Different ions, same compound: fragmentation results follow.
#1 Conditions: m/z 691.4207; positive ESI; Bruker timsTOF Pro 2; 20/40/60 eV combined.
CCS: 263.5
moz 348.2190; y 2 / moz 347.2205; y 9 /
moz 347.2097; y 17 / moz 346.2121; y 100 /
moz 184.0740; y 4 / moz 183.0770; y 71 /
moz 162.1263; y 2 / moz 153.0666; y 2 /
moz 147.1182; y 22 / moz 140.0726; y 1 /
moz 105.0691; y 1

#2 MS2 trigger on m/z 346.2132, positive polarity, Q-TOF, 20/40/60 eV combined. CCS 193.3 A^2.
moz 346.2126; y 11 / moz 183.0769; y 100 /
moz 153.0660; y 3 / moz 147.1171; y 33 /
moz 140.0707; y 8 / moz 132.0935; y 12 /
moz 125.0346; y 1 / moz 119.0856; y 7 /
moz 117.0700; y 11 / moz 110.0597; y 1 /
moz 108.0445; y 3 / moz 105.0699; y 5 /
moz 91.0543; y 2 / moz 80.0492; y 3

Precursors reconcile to 345.2067 from 691.4207 as [2M+H]+; 345.2059 from 346.2132 as [M+H]+.
Formula: C19H27N3O3
Fragments: from the [M+H]+ precursor, 183.0769 C8H11N2O3+; 147.1171 C11H15+; 132.0935 C10H12+; 119.0856 C9H11+; 117.0700 C9H9+
Smiles: COCCn1cc(CNCc2ccc(C(C)(C)C)cc2)c(=O)[nH]c1=O
Name: 5-({[(4-tert-butylphenyl)methyl]amino}methyl)-1-(2-methoxyethyl)-1,2,3,4-tetrahydropyrimidine-2,4-dione
